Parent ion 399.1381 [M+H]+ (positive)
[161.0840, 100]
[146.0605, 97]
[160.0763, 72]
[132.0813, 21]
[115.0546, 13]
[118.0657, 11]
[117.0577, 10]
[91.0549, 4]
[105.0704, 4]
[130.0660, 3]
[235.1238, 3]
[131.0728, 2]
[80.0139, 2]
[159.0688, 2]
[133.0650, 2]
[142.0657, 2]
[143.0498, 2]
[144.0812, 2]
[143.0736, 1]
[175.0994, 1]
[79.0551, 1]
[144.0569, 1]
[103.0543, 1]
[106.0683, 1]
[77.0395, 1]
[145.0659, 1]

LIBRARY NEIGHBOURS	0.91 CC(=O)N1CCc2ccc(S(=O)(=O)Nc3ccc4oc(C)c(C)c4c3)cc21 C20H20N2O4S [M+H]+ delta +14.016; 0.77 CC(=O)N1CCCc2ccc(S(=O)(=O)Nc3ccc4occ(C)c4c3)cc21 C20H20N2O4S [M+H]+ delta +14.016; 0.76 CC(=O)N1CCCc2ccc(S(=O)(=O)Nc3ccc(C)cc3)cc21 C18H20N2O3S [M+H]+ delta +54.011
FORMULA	C21H22N2O4S
FRAGMENTS	161.0840 C10H11NO+; 160.0763 C10H10NO+; 146.0605 C9H8NO+; 132.0813 C9H10N+; 118.0657 C8H8N+; 117.0577 C8H7N+; 115.0546 C9H7+; 91.0549 C7H7+
DIAGNOSTIC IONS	91.0549 = benzyl/tropylium
SMILES	O=S(=O)(Nc1ccc2oc(C)c(C)c2c1)c1ccc2c(c1)N(C(C)=O)CCC2
INSTRUMENT	Bruker timsTOF Pro 2
COLLISION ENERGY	60 eV
CCS	194.7
